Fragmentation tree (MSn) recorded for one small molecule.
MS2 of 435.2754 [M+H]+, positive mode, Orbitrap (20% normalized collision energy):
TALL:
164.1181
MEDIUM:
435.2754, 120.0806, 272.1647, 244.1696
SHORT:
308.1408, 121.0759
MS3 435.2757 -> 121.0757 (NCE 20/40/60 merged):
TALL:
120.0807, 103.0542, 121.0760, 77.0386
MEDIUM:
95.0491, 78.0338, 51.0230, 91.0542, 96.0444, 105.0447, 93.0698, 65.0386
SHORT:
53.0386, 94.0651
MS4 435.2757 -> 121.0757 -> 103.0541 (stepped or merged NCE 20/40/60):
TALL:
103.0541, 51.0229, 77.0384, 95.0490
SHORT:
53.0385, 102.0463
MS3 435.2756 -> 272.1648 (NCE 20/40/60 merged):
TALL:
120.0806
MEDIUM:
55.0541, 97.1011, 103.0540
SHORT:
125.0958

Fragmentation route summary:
C26H35N4O2+ -(C19H26N2O2)-> C7H9N2+
C26H35N4O2+ -(C9H13N3)-> C17H22NO2+
{"formula": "C26H34N4O2", "smiles": "O=C(CC1CCCCC1)NC(Cc1ccccc1)C(=O)N1CCN(c2ccccn2)CC1", "name": "2-CYCLOHEXYL-N-{1-OXO-3-PHENYL-1-[4-(PYRIDIN-2-YL)PIPERAZIN-1-YL]PROPAN-2-YL}ACETAMIDE"}
